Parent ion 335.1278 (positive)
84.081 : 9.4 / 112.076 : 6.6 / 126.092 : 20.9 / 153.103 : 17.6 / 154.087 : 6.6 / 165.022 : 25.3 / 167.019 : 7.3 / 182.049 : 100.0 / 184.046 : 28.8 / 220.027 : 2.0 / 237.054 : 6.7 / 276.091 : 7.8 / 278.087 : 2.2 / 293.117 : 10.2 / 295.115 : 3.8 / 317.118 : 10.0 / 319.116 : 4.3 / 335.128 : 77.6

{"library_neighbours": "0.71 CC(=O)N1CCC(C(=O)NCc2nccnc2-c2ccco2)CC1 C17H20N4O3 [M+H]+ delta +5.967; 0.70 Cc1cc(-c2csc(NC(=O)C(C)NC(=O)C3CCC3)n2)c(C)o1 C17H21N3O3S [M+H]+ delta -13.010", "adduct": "[M+H]+", "formula": "C16H19ClN4O2", "neutral_losses": "H2O (water) to 317.118; C2H2O (ketene) to 293.117", "smiles": "C=C(C)CC(NC(C)=O)C(=O)NCc1nc2cc(Cl)ccc2[nH]1", "instrument": "Bruker timsTOF Pro 2", "collision_energy": "20 eV", "ccs": "180.6"}
